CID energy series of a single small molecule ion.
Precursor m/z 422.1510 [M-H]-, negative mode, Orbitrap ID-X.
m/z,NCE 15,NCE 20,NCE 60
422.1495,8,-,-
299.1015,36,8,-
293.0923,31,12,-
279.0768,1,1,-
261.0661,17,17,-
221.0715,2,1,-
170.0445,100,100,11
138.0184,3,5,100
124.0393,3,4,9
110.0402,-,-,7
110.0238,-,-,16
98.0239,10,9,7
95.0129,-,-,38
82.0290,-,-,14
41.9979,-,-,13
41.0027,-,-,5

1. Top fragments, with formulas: 299.1015 C16H15N2O4-; 170.0445 C7H8NO4-; 110.0238 C5H4NO2-; 98.0239 C4H4NO2-; 95.0129 C5H3O2-; 82.0290 C4H4NO-; 41.9979 CNO-
2. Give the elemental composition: C23H22FN3O4
3. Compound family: Peptidomimetics / Hybrid peptides
4. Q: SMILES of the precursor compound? COC(=O)C(Cc1c[nH]c2ccccc12)NC(=O)C1CC(=O)N(c2ccccc2F)C1
5. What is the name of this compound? EiM08-09419
